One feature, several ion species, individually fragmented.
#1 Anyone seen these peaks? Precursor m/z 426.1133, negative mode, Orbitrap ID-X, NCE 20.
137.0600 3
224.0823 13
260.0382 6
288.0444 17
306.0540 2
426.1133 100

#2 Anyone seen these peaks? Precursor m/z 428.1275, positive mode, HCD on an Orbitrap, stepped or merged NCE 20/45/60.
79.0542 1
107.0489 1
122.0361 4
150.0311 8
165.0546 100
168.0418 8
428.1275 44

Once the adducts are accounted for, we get 427.1206 from 426.1133 as [M-H]-; 427.1202 from 428.1275 as [M+H]+.
Based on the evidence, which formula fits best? C21H21N3O5S. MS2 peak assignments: from the [M+H]+ precursor, 165.0546 C9H9O3+, 150.0311 C8H6O3+, 122.0361 C7H6O2+. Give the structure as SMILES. N(C(=O)c1c(OC)cccc1OC)c1ccc(-c2ccc(S(=O)(=O)CC)nn2)cc1.
